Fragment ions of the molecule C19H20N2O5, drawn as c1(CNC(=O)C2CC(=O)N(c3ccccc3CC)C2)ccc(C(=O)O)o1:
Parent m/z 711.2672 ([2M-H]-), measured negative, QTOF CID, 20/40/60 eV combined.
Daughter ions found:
- Large (over 30%): 178.051 [C9H8NO3-], 355.129 [C19H19N2O5-]
- Medium (5 to 30%): 711.264, 96.045 [C5H6NO-], 98.024 [C4H4NO2-]
- Small (up to 5%): 231.113 [C13H15N2O2-], 311.140 [C18H19N2O3-]
CCS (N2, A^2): 262.6
